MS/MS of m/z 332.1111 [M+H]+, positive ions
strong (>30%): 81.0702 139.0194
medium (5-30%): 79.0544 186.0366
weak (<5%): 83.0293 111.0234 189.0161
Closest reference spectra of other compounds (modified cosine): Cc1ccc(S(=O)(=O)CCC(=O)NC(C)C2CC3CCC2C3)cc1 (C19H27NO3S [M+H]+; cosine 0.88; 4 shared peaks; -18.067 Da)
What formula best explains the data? C15H16F3NO4
Main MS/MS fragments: 186.0366 C8H6F2NO2+, 139.0194 C7H4FO2+, 81.0702 C6H9+
What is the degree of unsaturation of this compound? 7
Common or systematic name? 4-[2-(difluoromethoxy)-4-fluorobenzamido]cyclohexane-1-carboxylic acid
Identify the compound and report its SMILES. O=C(NC1CCC(C(=O)O)CC1)c1ccc(F)cc1OC(F)F
Instrument: Bruker timsTOF Pro 2
Energy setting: 40 eV
Collision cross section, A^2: 174.5
